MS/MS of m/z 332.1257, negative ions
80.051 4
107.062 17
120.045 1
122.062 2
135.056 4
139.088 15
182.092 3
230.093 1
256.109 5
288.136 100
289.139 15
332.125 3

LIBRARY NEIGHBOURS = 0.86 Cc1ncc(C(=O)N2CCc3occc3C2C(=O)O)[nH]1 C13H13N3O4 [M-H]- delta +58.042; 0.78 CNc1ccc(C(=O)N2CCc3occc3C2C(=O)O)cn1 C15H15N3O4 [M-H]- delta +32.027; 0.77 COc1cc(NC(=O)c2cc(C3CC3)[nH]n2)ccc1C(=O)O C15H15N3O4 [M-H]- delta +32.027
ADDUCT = [M-H]-
CANDIDATE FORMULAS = C16H19N3O5 (+1.5 ppm), C16H28ClNS2 (-6.6 ppm), C12H20F5N3S (+9.5 ppm); 54 CHNOPSFCl formulas within 10 ppm
FORMULA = C16H19N3O5
FRAGMENTS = 288.136 C15H18N3O3-, 256.109 C14H14N3O2-, 139.088 C7H11N2O-, 107.062 C6H7N2-, 80.051 C5H6N-
NEUTRAL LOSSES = CO2 (carbon dioxide) to 288.136
SMILES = COCCn1ncc(C(=O)N2CCc3occc3C2C(=O)O)c1C
INSTRUMENT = Bruker timsTOF Pro 2
COLLISION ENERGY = 20/40/60 eV combined
CCS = 176.4
